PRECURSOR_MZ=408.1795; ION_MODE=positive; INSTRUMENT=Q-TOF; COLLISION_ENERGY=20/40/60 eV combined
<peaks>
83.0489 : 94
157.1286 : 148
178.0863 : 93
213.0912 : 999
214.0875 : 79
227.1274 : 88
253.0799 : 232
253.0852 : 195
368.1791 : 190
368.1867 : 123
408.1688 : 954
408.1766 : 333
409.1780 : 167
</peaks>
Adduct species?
[M+Na]+
Monoisotopic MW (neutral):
385.1889
Possible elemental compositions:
C16H33Cl2N3O3 (+1.0 ppm), C22H27NO5 (+3.5 ppm), C17H28ClN5O3 (+5.7 ppm), C16H36NO3PS2 (+7.4 ppm); 59 CHNOPSFCl formulas within 10 ppm
Formula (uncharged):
C22H27NO5
MS2 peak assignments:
368.1867 C22H26NO4+, 253.0852 C16H13O3+, 213.0912 C14H13O2+
Output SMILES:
CC(C)c1cccc(-c2ccc(C(=O)N(CCC(=O)O)C3CCOCC3)o2)c1
Name:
3-[N-(oxan-4-yl)-1-{5-[3-(propan-2-yl)phenyl]furan-2-yl}formamido]propanoic acid
